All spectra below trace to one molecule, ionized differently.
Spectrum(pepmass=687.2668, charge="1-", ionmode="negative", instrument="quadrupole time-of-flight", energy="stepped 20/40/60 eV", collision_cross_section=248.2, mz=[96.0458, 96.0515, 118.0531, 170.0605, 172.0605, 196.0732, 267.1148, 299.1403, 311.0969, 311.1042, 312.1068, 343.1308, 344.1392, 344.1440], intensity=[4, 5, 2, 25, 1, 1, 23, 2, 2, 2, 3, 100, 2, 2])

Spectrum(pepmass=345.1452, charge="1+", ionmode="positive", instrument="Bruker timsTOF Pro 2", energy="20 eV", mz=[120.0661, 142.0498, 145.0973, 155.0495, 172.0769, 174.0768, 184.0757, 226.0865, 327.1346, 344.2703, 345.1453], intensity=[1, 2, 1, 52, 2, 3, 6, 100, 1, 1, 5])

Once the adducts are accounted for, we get 344.1370 from 687.2668 as [2M-H]-, 344.1379 from 345.1452 as [M+H]+.
Identify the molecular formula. C18H20N2O5. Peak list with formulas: from the [2M-H]- precursor, 343.1308 C18H19N2O5-; 267.1148 C16H15N2O2-; 170.0605 C11H8NO-; 96.0458 C5H6NO-. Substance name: 3-methoxy-2-{3-[(naphthalen-2-yl)formamido]propanamido}propanoic acid. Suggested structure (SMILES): C(=O)(CCNC(=O)c1ccc2ccccc2c1)NC(COC)C(=O)O.
